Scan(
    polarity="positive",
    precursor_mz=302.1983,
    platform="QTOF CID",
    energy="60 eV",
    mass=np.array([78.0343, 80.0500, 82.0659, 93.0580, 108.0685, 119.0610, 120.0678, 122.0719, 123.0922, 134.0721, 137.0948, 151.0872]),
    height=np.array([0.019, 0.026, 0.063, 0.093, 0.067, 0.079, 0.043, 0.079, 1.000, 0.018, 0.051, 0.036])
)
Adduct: [M+H]+. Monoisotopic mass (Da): 301.1903. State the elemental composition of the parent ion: C16H24N5O+. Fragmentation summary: 151.0872 C8H11N2O+, 123.0922 C7H11N2+, 120.0678 C7H8N2+, 119.0610 C7H7N2+, 108.0685 C6H8N2+, 93.0580 C6H7N+. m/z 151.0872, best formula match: C8H11N2O+. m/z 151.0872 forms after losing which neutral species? C8H13N3. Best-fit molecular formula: C16H23N5O. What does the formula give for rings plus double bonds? 8. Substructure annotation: amide; aniline nitrogen; pyridine; pyrazole. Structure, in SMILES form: Cc1nn(C)c(C)c1CC(=O)N(C)c1cccnc1N(C)C. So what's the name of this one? N-[2-(dimethylamino)pyridin-3-yl]-N-methyl-2-(1,3,5-trimethyl-1H-pyrazol-4-yl)acetamide.
